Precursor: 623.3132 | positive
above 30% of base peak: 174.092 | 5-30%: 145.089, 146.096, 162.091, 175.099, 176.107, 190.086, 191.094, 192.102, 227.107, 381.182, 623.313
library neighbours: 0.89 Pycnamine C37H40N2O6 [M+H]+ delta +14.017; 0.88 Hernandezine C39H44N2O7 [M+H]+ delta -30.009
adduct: [M+H]+
candidate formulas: C30H40FN10O2P (+0.3 ppm), C28H46ClF3N6O2S (+2.5 ppm), C38H42N2O6 (+2.6 ppm); 261 CHNOPSFCl formulas within 5 ppm
formula: C38H42N2O6
class: Lignans, neolignans and related compounds
smiles: COc1ccc2cc1Oc1ccc(cc1)CC1c3cc(c(OC)cc3CCN1C)Oc1c(OC)c(OC)cc3c1C(C2)N(C)CC3
name: tetrandrine
instrument: Orbitrap ID-X
collision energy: stepped or merged NCE 20/45/60
